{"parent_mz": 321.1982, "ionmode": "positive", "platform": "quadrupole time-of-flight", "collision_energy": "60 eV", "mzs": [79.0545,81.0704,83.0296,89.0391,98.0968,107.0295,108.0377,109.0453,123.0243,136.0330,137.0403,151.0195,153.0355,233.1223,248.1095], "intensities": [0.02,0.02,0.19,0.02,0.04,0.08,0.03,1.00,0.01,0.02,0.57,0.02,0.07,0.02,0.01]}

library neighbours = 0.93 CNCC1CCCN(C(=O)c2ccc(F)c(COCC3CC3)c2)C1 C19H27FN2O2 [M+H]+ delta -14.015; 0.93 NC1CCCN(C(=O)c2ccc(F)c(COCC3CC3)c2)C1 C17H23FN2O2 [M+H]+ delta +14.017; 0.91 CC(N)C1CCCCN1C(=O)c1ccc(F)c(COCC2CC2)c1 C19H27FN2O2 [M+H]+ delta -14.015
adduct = [M+H]+
neutral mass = 320.1900
candidate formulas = C18H25FN2O2 (+2.9 ppm), C18H28N2OS (-4.1 ppm), C8H23F3N8O2 (+4.1 ppm); 21 CHNOPSFCl formulas within 10 ppm
formula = C18H25FN2O2
fragments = 137.0403 C8H6FO+; 109.0453 C7H6F+; 107.0295 C7H4F+
smiles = NCC1CCCCN1C(=O)c1ccc(F)c(COCC2CC2)c1
